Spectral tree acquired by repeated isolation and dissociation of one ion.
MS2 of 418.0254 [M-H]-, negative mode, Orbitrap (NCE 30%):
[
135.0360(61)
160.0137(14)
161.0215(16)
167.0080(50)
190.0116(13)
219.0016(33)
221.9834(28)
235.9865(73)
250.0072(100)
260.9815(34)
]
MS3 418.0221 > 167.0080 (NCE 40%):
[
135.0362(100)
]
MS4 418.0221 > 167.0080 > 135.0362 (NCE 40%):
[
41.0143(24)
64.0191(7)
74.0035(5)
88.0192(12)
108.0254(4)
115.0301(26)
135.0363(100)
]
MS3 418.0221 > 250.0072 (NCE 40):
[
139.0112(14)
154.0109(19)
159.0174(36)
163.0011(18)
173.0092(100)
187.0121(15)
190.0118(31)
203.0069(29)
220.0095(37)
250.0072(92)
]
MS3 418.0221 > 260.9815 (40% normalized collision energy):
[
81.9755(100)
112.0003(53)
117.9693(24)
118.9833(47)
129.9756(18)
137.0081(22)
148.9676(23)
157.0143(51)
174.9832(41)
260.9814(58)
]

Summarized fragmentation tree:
C14H8F4N5O4S- -(C7H4F3N3O4)-> C7H4FN2S- -(S)-> C7H4FN2-
Question: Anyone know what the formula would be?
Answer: C14H9F4N5O4S
Question: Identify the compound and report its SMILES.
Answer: O=[N+]([O-])c1cc(C(F)(F)F)cc([N+](=O)[O-])c1NNC(=S)Nc1ccc(F)cc1
